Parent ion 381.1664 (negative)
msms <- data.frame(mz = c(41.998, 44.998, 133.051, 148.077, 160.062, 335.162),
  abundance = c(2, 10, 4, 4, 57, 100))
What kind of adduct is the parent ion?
[M+HCOO]-
What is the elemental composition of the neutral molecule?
C18H20N6O
Compound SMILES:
CCc1ccc(C(=O)NCCNc2cc(-n3cccn3)ncn2)cc1
Instrument:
Orbitrap ID-X, MSn scans merged into one pseudo-MS2
Collision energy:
merged NCE 15/20/40/60
